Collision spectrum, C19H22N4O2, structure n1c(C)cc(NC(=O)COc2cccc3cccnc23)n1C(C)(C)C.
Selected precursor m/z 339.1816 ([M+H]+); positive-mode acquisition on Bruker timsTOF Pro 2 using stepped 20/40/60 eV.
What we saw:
mz:158.0610 int:1.00; mz:186.0561 int:0.74; mz:128.0500 int:0.17; mz:283.1198 int:0.12; mz:146.0606 int:0.02
CCS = 184.4
